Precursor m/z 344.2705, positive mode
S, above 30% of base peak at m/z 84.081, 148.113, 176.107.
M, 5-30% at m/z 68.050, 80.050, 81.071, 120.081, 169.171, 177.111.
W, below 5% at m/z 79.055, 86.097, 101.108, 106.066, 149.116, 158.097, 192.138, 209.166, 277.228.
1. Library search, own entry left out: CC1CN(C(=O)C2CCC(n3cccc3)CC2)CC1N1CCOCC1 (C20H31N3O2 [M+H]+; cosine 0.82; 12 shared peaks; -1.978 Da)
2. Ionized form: [M+H]+
3. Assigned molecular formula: C21H33N3O
4. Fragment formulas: 176.107 C11H14NO+, 169.171 C10H21N2+, 148.113 C10H14N+, 120.081 C8H10N+, 84.081 C5H10N+, 81.071 C6H9+, 80.050 C5H6N+, 68.050 C4H6N+
5. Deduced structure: C1CC(C(=O)N2CCC(NC3CCCC3)CC2)CCC1n1cccc1
6. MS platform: Bruker timsTOF Pro 2
7. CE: 40 eV
8. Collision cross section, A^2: 188.5
